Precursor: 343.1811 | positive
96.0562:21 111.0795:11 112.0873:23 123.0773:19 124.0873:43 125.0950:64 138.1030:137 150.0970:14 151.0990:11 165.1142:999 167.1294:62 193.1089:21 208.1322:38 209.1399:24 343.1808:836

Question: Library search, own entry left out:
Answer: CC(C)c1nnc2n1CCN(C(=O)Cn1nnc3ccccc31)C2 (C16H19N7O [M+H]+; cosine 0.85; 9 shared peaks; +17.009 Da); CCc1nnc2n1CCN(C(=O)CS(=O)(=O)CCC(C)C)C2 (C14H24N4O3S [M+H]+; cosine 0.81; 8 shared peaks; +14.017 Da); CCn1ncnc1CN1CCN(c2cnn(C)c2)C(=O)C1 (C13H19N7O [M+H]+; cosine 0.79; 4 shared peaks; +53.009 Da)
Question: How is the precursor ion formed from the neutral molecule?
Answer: [M+H]+
Question: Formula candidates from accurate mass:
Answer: C20H23FN2O2 (-1.6 ppm), C16H32Cl2O3 (+2.8 ppm), C15H26N4O3S (+3.7 ppm), C18H28FO3P (-6.4 ppm); 43 CHNOPSFCl formulas within 10 ppm
Question: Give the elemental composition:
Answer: C15H26N4O3S
Question: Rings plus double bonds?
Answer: 5
Question: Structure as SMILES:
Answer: CC(C)CCS(=O)(=O)CC(=O)N1CCn2c(nnc2C(C)C)C1
Question: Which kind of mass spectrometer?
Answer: Bruker timsTOF Pro 2
Question: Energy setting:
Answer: stepped 20/40/60 eV
